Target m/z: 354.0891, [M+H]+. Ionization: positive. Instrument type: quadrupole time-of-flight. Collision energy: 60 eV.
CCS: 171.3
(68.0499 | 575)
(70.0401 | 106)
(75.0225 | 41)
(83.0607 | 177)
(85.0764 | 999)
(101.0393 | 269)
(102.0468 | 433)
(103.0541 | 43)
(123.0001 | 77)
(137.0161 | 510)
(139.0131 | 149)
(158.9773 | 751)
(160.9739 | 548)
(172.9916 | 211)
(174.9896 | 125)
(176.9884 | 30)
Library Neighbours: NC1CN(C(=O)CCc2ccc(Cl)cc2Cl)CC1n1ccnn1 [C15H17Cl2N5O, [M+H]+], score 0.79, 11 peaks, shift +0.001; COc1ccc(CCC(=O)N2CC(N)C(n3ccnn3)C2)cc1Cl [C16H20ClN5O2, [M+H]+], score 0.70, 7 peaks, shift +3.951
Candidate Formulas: C15H17Cl2N5O (+2.3 ppm), C9H18ClF2N3O7 (+4.8 ppm), C7H13F5N7O2P (+8.4 ppm); 109 CHNOPSFCl formulas within 10 ppm
Formula: C15H17Cl2N5O
Fragments: 172.9916 C8H7Cl2+, 158.9773 C7H5Cl2+, 137.0161 C8H6Cl+, 102.0468 C8H6+, 101.0393 C8H5+, 85.0764 C4H9N2+, 83.0607 C4H7N2+, 68.0499 C4H6N+
Smiles: NC1CN(C(=O)CCc2ccc(Cl)c(Cl)c2)CC1n1ccnn1
